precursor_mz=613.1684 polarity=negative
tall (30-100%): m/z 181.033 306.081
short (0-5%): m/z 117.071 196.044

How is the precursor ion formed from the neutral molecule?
[2M-H]-
Molecular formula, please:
C15H17NO4S
Fragment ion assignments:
306.081 C15H16NO4S-, 196.044 C9H10NO2S-, 181.033 C9H9O2S-
2D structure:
O=S(=O)(NC(CCC#C)C(=O)O)c1ccc2c(c1)CCC2
What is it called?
(2S)-2-(2,3-dihydro-1H-indene-5-sulfonamido)hex-5-ynoic acid
Instrument:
Bruker timsTOF Pro 2
CE:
20/40/60 eV combined
Collision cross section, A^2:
232.5
